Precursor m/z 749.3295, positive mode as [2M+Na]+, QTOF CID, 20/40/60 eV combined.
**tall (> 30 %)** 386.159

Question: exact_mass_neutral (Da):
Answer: 363.1695
Question: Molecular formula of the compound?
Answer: C20H21N5O2
Question: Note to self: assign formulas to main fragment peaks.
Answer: 386.159 C20H21N5NaO2+
